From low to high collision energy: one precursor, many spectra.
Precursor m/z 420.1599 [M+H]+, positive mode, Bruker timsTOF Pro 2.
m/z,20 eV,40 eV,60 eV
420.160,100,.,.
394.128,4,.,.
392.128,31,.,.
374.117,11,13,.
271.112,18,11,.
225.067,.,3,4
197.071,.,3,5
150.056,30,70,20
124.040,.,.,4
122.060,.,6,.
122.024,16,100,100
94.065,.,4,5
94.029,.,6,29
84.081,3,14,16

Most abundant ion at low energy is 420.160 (C20H26N3O5S+); at high energy it is 122.024 (C6H4NO2+).
- Annotate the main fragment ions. 392.128 C18H22N3O5S+, 374.117 C18H20N3O4S+, 150.056 C8H8NO2+, 122.024 C6H4NO2+, 94.029 C5H4NO+, 84.081 C5H10N+
- Which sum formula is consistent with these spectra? C20H25N3O5S
- Give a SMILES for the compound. CCOc1ncccc1C(=O)Nc1ccc(OC)c(S(=O)(=O)N2CCCCC2)c1
